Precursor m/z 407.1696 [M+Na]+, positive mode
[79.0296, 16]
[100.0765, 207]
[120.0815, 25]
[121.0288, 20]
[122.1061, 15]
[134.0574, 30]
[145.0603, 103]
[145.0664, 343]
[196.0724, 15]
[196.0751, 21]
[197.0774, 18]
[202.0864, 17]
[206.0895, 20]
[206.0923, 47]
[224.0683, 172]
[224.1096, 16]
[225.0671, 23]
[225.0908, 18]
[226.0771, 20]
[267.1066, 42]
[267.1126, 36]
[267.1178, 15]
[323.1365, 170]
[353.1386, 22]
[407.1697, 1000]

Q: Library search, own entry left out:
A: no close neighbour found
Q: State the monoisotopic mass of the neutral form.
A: 384.1798
Q: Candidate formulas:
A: C20H24N4O4 (+1.6 ppm), C17H28ClF3N2O2 (+3.2 ppm), C15H24F4N4O3 (+5.0 ppm), C16H26FN6O2P (-9.1 ppm); 83 CHNOPSFCl formulas within 10 ppm
Q: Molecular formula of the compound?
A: C20H24N4O4
Q: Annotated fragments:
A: 323.1365 C17H20N2NaO3+; 267.1126 C16H15N2O2+; 224.0683 C12H11NNaO2+; 206.0923 C10H12N3O2+; 145.0664 C10H9O+; 145.0603 C5H9N2O3+; 134.0574 C6H9NNaO+; 100.0765 C5H10NO+
Q: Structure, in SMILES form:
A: Cc1noc(C2C(C)OCCN2C(=O)CNC(=O)c2ccc3c(c2)CCC3)n1
Q: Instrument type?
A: Bruker timsTOF Pro 2
Q: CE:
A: 40 eV
Q: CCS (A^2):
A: 199.3
